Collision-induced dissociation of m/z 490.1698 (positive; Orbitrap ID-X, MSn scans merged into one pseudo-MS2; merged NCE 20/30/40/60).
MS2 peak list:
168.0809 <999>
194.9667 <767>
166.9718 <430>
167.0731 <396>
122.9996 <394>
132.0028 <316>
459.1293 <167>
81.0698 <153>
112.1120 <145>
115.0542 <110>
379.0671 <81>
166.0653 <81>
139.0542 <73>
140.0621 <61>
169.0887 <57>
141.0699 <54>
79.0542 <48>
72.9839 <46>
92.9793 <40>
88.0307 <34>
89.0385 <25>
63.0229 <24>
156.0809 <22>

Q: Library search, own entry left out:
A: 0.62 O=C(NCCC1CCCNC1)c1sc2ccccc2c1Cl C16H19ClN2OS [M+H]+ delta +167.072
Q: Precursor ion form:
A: [M+H]+
Q: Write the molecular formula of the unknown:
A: C28H28ClN3OS
Q: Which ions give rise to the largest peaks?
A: 459.1293 C27H24ClN2OS+; 194.9667 C9H4ClOS+; 168.0809 C12H10N+; 167.0731 C12H9N+; 166.9718 C8H4ClS+; 132.0028 C8H4S+; 112.1120 C7H14N+; 81.0698 C6H9+
Q: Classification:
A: Pyridines and derivatives / Phenylpyridines
Q: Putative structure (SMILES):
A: CNC1CCC(N(Cc2cccc(-c3ccncc3)c2)C(=O)c2sc3ccccc3c2Cl)CC1
